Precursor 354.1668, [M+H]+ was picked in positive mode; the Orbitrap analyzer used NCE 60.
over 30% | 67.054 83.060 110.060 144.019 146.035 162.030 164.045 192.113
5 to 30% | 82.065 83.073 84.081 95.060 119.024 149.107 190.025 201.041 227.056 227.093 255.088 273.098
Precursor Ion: C17H20N7O2+
Formula: C17H19N7O2
Groups: amide; piperidine; pyrazole; pyrimidine
Smiles: Cc1cnn(C2CCCN(C(=O)c3ccnc4c(C(N)=O)cnn34)C2)c1
